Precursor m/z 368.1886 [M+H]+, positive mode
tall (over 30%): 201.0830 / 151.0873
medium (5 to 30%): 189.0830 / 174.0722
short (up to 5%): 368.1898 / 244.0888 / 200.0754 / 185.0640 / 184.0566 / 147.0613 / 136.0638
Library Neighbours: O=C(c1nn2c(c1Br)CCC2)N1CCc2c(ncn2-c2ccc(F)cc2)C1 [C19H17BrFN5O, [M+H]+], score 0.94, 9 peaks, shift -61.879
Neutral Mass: 367.1808
Candidate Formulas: C20H22FN5O (+1.3 ppm), C12H26F5N5S (-4.3 ppm), C17H32ClFNO2P (-8.2 ppm), C10H26N9O4P (-8.8 ppm); 49 CHNOPSFCl formulas within 10 ppm
Formula: C20H22FN5O
Smiles: CC(C)c1cc(C(=O)N2CCc3c(ncn3-c3ccc(F)cc3)C2)nn1C
Instrument: Bruker timsTOF Pro 2
Collision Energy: 40 eV
Ccs: 197.7
